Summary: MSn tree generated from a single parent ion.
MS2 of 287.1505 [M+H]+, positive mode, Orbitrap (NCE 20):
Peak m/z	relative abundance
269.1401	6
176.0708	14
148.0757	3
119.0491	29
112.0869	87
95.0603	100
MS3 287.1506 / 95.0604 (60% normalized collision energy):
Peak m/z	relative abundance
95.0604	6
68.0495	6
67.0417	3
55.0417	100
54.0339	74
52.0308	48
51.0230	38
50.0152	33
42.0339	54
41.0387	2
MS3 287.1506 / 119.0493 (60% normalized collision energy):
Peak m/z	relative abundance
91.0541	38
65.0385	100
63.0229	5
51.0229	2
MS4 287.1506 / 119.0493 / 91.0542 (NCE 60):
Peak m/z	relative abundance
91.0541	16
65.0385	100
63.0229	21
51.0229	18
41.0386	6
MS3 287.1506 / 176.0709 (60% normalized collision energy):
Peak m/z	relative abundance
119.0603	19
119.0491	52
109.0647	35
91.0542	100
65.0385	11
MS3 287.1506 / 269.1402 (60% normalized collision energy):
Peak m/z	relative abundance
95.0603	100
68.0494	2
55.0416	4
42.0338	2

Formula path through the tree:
C15H19N4O2+, minus C10H12N2O2 gives C5H7N2+
C15H19N4O2+, minus C7H12N4O gives C8H7O+, minus CO gives C7H7+
C15H19N4O2+, minus C5H9N3 gives C10H10NO2+
C15H19N4O2+, minus H2O gives C15H17N4O+
What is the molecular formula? C15H18N4O2. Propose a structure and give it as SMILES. Cc1ccc(C(=O)NCC(=O)NCc2ccn(C)n2)cc1.
